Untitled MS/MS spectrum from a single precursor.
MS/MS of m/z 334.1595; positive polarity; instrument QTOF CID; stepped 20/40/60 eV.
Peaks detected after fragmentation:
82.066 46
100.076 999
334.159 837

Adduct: [M+H]+
Formula: C17H23N3O2S
Smiles: N#Cc1c(NC(=O)CCN2CCC(O)C2)sc2c1CCCCC2
